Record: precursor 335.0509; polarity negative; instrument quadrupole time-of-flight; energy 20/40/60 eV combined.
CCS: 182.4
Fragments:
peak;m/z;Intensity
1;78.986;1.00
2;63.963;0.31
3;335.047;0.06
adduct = [M-H]-
neutral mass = 336.0580
precursor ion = C15H12FN2O4S-
fragments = 78.986 CH3O2S-; 63.963 O2S-
formula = C15H13FN2O4S
rdbe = 10
groups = sulfone; benzene ring; furan; aryl fluoride
smiles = Cc1cc(-c2noc(-c3ccc(CS(C)(=O)=O)o3)n2)ccc1F
name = 3-(4-fluoro-3-methylphenyl)-5-[5-(methanesulfonylmethyl)furan-2-yl]-1,2,4-oxadiazole
